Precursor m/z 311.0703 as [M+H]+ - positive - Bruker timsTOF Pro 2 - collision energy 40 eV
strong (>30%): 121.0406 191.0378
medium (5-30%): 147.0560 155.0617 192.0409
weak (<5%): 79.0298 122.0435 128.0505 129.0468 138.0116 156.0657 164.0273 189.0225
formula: C16H11ClN4O
smiles: n1c(C(=O)Nc2cccnc2)ccnc1-c1ccc(Cl)cc1
